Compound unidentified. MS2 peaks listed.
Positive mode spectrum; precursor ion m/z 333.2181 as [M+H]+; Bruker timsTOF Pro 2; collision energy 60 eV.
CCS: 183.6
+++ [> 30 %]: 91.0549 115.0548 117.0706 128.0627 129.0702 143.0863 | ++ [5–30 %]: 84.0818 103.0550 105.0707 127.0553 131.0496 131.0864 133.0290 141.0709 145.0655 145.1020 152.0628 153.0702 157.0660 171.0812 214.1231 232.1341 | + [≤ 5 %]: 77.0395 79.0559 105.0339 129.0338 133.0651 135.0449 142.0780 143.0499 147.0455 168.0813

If [M+H]+ is correct, the neutral compound is 333.2181 - 1.0073 = 332.2108 Da.
Mass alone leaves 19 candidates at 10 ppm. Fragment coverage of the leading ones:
C19H28N2O3 +2.5 ppm, 94%
C17H25FN6 -5.0 ppm, 85%
C13H29N6O2P +5.6 ppm, 38%
C14H26F2N6O -8.4 ppm, 46%
C24H28O -9.6 ppm, 87%
Only C19H28N2O3 explains m/z 232.1341, assigning it to C14H18NO2+; C24H28O does not.
C19H28N2O3 was retained as the molecular formula: +2.5 ppm, RDBE 7, best fragment agreement.
My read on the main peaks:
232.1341 C14H18NO2+, loss of C5H11NO
143.0863 C11H11+, loss of C8H18N2O3
131.0864 C10H11+, loss of C9H18N2O3
129.0702 C10H9+, loss of C9H20N2O3
128.0627 C10H8+, loss of C9H21N2O3
127.0553 C10H7+, loss of C9H22N2O3
117.0706 C9H9+, loss of C10H20N2O3
115.0548 C9H7+, loss of C10H22N2O3
91.0549 C7H7+, loss of C12H22N2O3; benzyl/tropylium
The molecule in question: 2-{1-[1-(diethylcarbamoyl)ethyl]piperidin-4-yl}benzoic acid (C19H28N2O3), SMILES CCN(CC)C(=O)C(C)N1CCC(c2ccccc2C(=O)O)CC1.
